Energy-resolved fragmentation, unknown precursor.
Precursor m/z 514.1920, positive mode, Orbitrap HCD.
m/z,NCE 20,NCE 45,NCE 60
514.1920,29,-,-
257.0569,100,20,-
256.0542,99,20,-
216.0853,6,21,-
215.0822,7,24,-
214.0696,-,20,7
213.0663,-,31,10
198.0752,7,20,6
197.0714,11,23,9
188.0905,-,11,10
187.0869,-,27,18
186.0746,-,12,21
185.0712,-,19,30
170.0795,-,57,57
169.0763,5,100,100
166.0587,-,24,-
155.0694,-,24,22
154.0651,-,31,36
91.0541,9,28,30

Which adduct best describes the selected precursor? [M+Na]+. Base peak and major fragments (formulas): 216.0853 C8H11N5NaO+, 215.0822 C12H11N2O2+, 214.0696 C8H9N5NaO+, 213.0663 C12H9N2O2+, 197.0714 C12H9N2O+, 187.0869 C11H11N2O+, 185.0712 C11H9N2O+, 166.0587 C5H9N3NaO2+. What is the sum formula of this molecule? C22H29N5O8. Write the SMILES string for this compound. CCOC(=O)C=CC(=O)N(CC(N)=O)NC(=O)C(C)NC(=O)C(C)NC(=O)OCc1ccccc1.
